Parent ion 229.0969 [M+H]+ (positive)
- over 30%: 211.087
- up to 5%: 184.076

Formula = C13H12N2O2
Fragments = 211.087 C13H11N2O+
Smiles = O=C(O)c1ccccc1-n1ccc(C2CC2)n1
Instrument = Orbitrap ID-X
Collision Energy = NCE 30%
